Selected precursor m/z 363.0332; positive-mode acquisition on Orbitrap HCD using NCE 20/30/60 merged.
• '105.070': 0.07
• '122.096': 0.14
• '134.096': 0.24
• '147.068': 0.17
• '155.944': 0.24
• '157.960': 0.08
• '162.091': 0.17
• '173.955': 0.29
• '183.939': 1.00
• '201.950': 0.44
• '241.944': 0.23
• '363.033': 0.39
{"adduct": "[M+H]+", "formula": "C16H15BrN2O3", "fragments": "241.944 C8H5BrNO3+, 201.950 C6H5BrNO2+, 183.939 C6H3BrNO+, 173.955 C5H5BrNO+, 162.091 C10H12NO+, 155.944 C5H3BrN+, 147.068 C9H9NO+, 134.096 C9H12N+", "groups": "ester; amide; benzene ring; pyridine; aryl bromide", "smiles": "Cc1cccc(N(C)C(=O)COC(=O)c2cncc(Br)c2)c1"}
